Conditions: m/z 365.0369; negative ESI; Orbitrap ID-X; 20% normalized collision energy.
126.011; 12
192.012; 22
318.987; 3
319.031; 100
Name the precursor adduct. [M+HCOO]-. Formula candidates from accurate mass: C15H13ClN2O2S (+0.2 ppm), C11H14FN2O4PS (-2.8 ppm), C10H14Cl2N6S (+2.9 ppm); 48 CHNOPSFCl formulas within 5 ppm. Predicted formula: C15H13ClN2O2S. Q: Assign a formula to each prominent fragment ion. 319.031 C15H12ClN2O2S-; 192.012 C9H6NO2S-; 126.011 C6H5ClN-. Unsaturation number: 10. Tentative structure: S=C(NCc1ccc2c(c1)OCO2)Nc1ccc(Cl)cc1.
